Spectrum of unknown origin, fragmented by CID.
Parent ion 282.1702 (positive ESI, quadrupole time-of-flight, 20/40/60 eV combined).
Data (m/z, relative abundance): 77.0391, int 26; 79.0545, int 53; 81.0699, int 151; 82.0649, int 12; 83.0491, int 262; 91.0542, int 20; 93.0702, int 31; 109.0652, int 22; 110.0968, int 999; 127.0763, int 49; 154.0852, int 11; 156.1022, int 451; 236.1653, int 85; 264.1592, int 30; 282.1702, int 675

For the [M+H]+ case the neutral comes to 282.1702 - 1.0073 = 281.1629 Da.
Note: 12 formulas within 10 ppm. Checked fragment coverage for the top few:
C15H23NO4 +0.8 ppm, 100%
C8H23N7O2S -1.7 ppm, 91%
C9H24N5O3P +4.4 ppm, 93%
C8H20FN7O3 +6.3 ppm, 89%
C13H22F3NO2 +9.5 ppm, 89%
Looks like C15H23NO4 is the answer: fragments fit, +0.8 ppm, RDBE 5.
So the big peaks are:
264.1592 C15H22NO3+, loss of water (H2O)
236.1653 C14H22NO2+, loss of formic acid (or H2O + CO) (CH2O2)
156.1022 C8H14NO2+, loss of C7H10O2
127.0763 C7H11O2+, loss of C8H13NO2
110.0968 C7H12N+, loss of C8H12O4
93.0702 C7H9+, loss of C8H15NO4
83.0491 C5H7O+, loss of C10H17NO3
81.0699 C6H9+, loss of C9H15NO4
79.0545 C6H7+, loss of C9H17NO4
In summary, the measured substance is O=C(O)C1C2CCCC2CN1C(=O)CCC1CCOC1, of composition C15H23NO4.
